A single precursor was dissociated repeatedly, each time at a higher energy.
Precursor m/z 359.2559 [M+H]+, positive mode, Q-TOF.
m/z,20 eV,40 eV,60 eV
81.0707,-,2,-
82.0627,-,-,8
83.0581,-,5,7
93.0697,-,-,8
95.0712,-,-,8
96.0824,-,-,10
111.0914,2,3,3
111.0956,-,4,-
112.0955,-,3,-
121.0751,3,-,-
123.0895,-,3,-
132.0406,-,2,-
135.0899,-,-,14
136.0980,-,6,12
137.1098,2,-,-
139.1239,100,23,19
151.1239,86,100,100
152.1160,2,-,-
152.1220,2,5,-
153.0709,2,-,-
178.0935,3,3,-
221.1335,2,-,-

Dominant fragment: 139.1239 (C8H15N2+) at low energy, 151.1239 (C9H15N2+) at high energy.
Peak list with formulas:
151.1239 C9H15N2+, 139.1239 C8H15N2+, 136.0980 C8H12N2+, 135.0899 C8H11N2+, 96.0824 C6H10N+
Neutral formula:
C19H30N6O
Tentative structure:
CCc1nn(C)c(CC)c1CNCC1CC(=O)N(C)C1c1cnn(C)c1
